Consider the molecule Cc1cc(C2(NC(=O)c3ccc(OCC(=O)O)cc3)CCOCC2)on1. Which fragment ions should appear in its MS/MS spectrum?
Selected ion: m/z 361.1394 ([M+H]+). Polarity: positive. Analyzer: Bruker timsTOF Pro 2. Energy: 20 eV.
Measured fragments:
strong (>30%): 196.0609 [C9H10NO4+] 179.0344 [C9H7O4+] 166.0868 [C9H12NO2+]
medium (5-30%): 136.0765 [C8H10NO+]
weak (<5%): 138.0925 [C8H12NO+]
Ion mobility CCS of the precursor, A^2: 189.2
